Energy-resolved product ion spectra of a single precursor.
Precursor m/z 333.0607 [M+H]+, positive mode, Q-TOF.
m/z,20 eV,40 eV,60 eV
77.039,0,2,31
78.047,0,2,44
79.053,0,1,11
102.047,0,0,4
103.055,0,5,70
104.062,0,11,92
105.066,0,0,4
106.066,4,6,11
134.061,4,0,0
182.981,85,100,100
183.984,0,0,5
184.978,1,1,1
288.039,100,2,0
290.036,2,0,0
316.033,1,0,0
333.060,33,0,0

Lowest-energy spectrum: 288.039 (C15H15BrN+) on top. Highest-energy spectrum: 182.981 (C8H8Br+) on top.
1. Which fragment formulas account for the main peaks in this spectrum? 288.039 C15H15BrN+; 182.981 C8H8Br+; 106.066 C7H8N+; 104.062 C8H8+; 103.055 C8H7+; 78.047 C6H6+; 77.039 C6H5+
2. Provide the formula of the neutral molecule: C16H17BrN2O
3. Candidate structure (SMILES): Cc1cccc(CNC(C(N)=O)c2ccccc2)c1Br
